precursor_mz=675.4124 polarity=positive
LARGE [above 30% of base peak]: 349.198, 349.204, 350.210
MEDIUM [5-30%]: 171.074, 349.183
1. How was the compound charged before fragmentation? [2M+Na]+
2. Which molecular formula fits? C19H26N4O
3. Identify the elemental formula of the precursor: C38H52N8NaO2+
4. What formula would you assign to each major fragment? 349.198 C19H26N4NaO+
5. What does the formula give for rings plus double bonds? 9
6. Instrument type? Bruker timsTOF Pro 2
7. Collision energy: 60 eV
8. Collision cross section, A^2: 259.1
